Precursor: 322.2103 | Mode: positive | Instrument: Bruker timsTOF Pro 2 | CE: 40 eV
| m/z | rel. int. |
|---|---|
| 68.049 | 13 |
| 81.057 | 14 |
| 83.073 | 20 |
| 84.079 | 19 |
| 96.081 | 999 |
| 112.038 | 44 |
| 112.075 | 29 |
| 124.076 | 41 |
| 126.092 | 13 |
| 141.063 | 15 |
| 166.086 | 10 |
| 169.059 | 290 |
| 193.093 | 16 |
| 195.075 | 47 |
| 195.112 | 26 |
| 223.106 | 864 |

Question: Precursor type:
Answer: [M+H]+
Question: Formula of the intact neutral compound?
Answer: C15H26F3N3O
Question: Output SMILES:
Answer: O=C(CN1CCCC(N2CCCCCC2)C1)NCC(F)(F)F
